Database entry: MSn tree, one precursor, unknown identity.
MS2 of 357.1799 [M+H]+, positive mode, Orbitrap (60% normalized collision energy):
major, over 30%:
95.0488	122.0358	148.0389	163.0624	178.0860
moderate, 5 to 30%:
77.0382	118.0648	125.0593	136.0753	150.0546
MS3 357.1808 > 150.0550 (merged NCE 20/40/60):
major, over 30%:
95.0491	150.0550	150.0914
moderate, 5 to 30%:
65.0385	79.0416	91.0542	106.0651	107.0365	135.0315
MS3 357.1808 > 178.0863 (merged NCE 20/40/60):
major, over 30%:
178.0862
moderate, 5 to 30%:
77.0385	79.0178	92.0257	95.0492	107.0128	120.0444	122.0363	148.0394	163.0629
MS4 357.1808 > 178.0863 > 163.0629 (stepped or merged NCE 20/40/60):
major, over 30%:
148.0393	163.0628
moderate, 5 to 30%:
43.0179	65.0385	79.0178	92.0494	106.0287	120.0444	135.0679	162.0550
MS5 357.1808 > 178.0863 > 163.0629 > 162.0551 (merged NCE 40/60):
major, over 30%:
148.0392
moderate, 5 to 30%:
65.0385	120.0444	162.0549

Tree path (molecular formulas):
C20H25N2O4+ -(C10H13NO2)-> C10H12NO2+ -(CH3)-> C9H9NO2+ -(H)-> C9H8NO2+
formula: C20H24N2O4
smiles: COc1ccc(C(C)=NN=C(C)c2ccc(OC)cc2OC)c(OC)c1
